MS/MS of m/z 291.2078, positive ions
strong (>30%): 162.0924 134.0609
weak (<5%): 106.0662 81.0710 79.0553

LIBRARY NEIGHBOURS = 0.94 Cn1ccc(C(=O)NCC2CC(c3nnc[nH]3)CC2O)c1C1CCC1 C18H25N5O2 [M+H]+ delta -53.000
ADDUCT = [M+H]+
CANDIDATE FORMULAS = C16H31ClO2 (-2.5 ppm), C17H26N2O2 (+3.8 ppm), C12H27ClN6 (+6.7 ppm), C14H30N2O2S (-7.8 ppm), C12H24F2N6 (-8.7 ppm); 9 CHNOPSFCl formulas within 10 ppm
FORMULA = C17H26N2O2
RDBE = 6
SMILES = CN(C(=O)c1ccn(C)c1C1CCC1)C1CCCCC1O
NAME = 2-cyclobutyl-N-[(1R,2R)-2-hydroxycyclohexyl]-N,1-dimethyl-1H-pyrrole-3-carboxamide
INSTRUMENT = Bruker timsTOF Pro 2
COLLISION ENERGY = 40 eV
